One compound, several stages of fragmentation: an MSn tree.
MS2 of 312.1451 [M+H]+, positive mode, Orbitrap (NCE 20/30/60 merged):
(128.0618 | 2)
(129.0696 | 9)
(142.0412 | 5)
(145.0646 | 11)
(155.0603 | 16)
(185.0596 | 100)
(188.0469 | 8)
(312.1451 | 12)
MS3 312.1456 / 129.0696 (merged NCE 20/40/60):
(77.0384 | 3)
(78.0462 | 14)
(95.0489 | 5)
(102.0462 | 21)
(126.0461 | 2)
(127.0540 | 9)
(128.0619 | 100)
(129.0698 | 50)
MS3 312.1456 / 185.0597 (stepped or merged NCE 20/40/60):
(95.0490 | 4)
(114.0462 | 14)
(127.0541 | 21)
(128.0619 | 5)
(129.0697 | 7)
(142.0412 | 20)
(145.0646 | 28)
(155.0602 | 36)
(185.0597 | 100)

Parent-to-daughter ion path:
C16H18N5O2+, minus C6H9N5O2 gives C10H9+
C16H18N5O2+, minus C4H9N5 gives C12H9O2+
Question: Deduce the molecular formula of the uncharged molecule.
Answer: C16H17N5O2
Question: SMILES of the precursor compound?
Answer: CCCn1nnc(NC(=O)c2cc3ccccc3cc2OC)n1
